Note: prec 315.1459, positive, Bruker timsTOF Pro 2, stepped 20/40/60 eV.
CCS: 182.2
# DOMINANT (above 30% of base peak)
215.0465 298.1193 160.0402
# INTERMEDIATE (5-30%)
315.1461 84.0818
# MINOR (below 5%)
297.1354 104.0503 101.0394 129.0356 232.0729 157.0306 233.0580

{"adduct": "[M+H]+", "formula": "C16H18N4O3", "smiles": "NC1(CNC(=O)c2cc(-c3ccc4c(c3)OCO4)[nH]n2)CCC1"}
